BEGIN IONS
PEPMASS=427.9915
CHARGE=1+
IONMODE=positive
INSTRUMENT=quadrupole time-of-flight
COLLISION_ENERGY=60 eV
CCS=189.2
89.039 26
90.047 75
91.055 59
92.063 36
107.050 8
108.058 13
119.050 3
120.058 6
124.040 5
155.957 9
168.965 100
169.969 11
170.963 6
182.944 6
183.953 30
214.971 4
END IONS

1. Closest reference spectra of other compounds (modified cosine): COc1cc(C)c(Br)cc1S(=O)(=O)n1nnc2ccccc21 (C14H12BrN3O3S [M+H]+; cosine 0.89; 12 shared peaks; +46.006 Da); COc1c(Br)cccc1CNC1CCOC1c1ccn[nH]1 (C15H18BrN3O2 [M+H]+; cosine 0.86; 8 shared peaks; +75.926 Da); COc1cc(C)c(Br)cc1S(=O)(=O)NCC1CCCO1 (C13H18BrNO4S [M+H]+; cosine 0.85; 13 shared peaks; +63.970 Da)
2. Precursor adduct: [M+H]+
3. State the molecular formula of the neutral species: C15H14BrN3O5S
4. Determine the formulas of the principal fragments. 168.965 C7H6Br+, 92.063 C7H8+, 91.055 C7H7+, 90.047 C7H6+, 89.039 C7H5+
5. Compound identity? 5-bromo-2-methoxy-4-methyl-N-[5-(2-methylfuran-3-yl)-1,3,4-oxadiazol-2-yl]benzene-1-sulfonamide
6. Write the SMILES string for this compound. COc1cc(C)c(Br)cc1S(=O)(=O)Nc1nnc(-c2ccoc2C)o1
